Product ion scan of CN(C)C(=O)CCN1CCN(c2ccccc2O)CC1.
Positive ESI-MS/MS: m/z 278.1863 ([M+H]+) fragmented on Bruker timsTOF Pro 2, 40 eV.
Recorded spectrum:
148.0760 (100)[C9H10NO+]  176.0952 (90)[C10H12N2O+]  191.1184 (77)[C11H15N2O+]  120.0450 (52)[C7H6NO+]  70.0657 (18)[C4H8N+]  106.0657 (11)[C7H8N+]  160.0766 (9)[C10H10NO+]  82.0657 (7)[C5H8N+]
